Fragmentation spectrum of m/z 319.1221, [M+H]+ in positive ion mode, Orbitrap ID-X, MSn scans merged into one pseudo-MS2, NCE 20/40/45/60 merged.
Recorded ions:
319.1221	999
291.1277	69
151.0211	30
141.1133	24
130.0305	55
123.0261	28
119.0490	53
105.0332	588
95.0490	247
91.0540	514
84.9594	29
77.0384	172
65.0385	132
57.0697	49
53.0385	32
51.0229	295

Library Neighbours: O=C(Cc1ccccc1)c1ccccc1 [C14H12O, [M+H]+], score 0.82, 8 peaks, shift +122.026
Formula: C15H18N4O2S
Groups: ketone, thioether, benzene ring
Smiles: c1cccc(C(=O)CSc2nnc(C(C)(C)C)c(=O)n2N)c1
Name: 4-amino-6-tert-butyl-3-[(2-oxo-2-phenylethyl)sulfanyl]-1,2,4-triazin-5(4H)-one
